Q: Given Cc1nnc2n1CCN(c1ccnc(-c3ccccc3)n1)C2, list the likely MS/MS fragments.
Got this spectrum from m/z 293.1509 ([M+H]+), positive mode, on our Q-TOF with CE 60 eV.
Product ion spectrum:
peak 69.0450 26
peak 77.0387 14 "C6H5+"
peak 81.0452 6 "C4H5N2+"
peak 93.0447 6 "C5H5N2+"
peak 95.0605 26 "C5H7N2+"
peak 96.0562 7 "C4H6N3+"
peak 104.0497 100
peak 118.0657 9
peak 128.0499 31
peak 129.0566 17
peak 130.0648 11
peak 155.0606 85 "C10H7N2+"
peak 157.0764 12 "C10H9N2+"
peak 170.0842 21
peak 196.0883 19 "C12H10N3+"
peak 198.1034 39 "C12H12N3+"
